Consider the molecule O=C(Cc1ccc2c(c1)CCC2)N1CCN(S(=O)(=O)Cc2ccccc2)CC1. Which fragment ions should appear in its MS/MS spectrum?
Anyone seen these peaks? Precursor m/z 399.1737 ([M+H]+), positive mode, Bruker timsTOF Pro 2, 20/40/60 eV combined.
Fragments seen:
Mass	Int. %
91.0548	100
131.0863	99
399.1744	63
335.2131	42
241.1016	42
177.1397	19
87.0922	19
221.1337	10
129.0707	8
116.0625	7
85.0764	4
115.0548	4
243.1508	4
371.1804	3
Ion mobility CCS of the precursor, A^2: 197.6
